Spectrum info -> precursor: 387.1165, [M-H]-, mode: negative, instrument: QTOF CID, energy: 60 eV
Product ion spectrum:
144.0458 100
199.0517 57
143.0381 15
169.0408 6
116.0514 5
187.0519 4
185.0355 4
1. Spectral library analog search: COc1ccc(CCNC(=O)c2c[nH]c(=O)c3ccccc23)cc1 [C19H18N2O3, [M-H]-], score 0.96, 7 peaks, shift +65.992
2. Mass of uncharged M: 388.1235
3. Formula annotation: C20H18F2N2O4
4. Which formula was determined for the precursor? C20H17F2N2O4-
5. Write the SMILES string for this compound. COc1ccc(CCNC(=O)c2c[nH]c(=O)c3ccccc23)cc1OC(F)F
